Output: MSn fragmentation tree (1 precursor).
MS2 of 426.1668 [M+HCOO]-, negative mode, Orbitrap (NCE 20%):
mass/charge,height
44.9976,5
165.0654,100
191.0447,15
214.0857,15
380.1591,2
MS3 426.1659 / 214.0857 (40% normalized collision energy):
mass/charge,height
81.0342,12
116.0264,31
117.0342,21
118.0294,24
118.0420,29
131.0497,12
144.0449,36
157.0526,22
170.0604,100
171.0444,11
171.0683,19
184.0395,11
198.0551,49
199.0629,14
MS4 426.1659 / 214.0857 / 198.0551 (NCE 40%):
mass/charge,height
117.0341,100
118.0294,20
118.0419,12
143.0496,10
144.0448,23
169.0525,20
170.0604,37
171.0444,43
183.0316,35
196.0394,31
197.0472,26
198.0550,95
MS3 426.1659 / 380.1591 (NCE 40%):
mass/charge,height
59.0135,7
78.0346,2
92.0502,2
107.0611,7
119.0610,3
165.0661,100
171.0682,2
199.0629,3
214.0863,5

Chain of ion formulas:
C22H24N3O6-, minus C9H12N2O4 gives C13H12NO2-, minus CH4 gives C12H8NO2-
C22H24N3O6-, minus CH2O2 gives C21H22N3O4-
Formula:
C21H23N3O4
Output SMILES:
COc1ccc(C2C(C(=O)NCc3ccncc3)OCC(=O)N2C2CC2)cc1
